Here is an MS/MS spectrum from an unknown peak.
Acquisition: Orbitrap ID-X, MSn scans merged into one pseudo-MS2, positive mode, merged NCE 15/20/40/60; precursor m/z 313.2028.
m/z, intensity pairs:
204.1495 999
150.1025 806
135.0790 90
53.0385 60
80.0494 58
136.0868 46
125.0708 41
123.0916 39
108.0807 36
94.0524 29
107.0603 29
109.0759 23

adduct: [M+H]+
fragments: 204.1495 C12H18N3+; 150.1025 C8H12N3+; 135.0790 C7H9N3+
formula: C18H24N4O
rdbe: 9
groups: pyridine; piperidine; pyrimidine
smiles: N1(c2ncc(CC)cn2)CCCC(COc2ccnc(C)c2)C1
